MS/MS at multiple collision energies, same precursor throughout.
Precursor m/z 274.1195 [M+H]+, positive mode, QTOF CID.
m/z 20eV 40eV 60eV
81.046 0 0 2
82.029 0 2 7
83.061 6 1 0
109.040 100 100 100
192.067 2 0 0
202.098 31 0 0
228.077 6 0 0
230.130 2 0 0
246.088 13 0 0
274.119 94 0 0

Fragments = 246.088 C12H12N3O3+, 202.098 C11H12N3O+, 109.040 C5H5N2O+
Formula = C14H15N3O3
Smiles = CCOC(=O)c1ccc(NC(=O)c2cnn(C)c2)cc1
Name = ethyl 4-(1-methyl-1H-pyrazole-4-amido)benzoate
